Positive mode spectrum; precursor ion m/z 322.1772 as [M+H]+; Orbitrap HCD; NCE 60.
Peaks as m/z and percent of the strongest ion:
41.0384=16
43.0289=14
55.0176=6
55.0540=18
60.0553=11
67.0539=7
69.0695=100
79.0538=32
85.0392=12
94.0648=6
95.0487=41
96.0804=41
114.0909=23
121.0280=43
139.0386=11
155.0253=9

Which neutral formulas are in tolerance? C9H20F5N7 (-0.3 ppm), C16H29ClFNS (+1.9 ppm), C16H23N3O4 (+3.3 ppm), C14H25F2N3OS (+4.0 ppm); 12 CHNOPSFCl formulas within 5 ppm
Empirical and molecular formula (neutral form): C16H23N3O4
Peak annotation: 43.0289 CH3N2+; 41.0384 C3H5+
What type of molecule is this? Benzene and substituted derivatives / Benzoic acids and derivatives
Output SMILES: CCOC(=O)c1ccc(OC(=O)CCCCCN=C(N)N)cc1
Which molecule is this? gabexate
